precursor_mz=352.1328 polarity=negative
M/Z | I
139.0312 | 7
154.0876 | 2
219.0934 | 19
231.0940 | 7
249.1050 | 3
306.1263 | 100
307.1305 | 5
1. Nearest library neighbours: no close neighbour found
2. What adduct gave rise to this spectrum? [M+HCOO]-
3. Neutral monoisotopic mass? 307.1332
4. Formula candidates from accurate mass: C10H21F4N3OS (+1.5 ppm), C8H18FN9OS (+2.3 ppm), C15H18FN3O3 (+4.5 ppm), C10H16F3N7O (-7.3 ppm), C18H17N3O2 (+8.2 ppm); 33 CHNOPSFCl formulas within 10 ppm
5. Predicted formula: C15H18FN3O3
6. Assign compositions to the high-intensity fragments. 306.1263 C15H17FN3O3-; 249.1050 C13H14FN2O2-; 231.0940 C13H12FN2O-; 219.0934 C12H12FN2O-; 139.0312 C6H4FN2O-
7. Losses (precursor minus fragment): CH2O2 (formic acid from the adduct) to 306.1263
8. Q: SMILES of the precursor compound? CNC(=O)C12CCOCC1CN(C(=O)c1ccc(F)cn1)C2
9. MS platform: Bruker timsTOF Pro 2
10. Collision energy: stepped 20/40/60 eV
11. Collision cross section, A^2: 177.6
